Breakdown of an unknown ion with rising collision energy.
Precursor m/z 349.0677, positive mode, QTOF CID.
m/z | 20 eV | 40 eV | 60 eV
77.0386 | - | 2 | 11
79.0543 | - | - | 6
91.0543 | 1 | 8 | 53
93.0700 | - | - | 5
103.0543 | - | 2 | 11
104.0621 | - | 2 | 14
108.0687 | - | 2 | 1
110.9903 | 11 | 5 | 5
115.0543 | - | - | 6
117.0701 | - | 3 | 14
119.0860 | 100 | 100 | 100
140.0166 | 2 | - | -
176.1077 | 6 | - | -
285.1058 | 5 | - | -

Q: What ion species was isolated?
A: [M+H]+
Q: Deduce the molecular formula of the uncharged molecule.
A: C16H16N2O3S2
Q: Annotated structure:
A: c1c(C)cc(C)cc1CS(=O)(=O)Cc1noc(-c2ccsc2)n1
